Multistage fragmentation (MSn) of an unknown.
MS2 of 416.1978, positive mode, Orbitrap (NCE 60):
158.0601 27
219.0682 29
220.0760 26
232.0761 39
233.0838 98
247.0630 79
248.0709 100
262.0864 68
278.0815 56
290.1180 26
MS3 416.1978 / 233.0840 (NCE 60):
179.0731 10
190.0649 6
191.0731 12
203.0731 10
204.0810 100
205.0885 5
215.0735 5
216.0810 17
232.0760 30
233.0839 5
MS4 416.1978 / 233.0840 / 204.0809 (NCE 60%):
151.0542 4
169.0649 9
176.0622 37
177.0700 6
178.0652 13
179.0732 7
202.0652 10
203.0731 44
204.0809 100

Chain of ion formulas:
C25H26N3O3+, minus C9H15N2O2 gives C16H11NO+, minus CHO gives C15H10N+
{"adduct": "[M+H]+", "formula": "C25H25N3O3", "smiles": "CCOc1cc(C(Nc2cc(C)ccn2)c2ccc3cccnc3c2O)ccc1OC"}
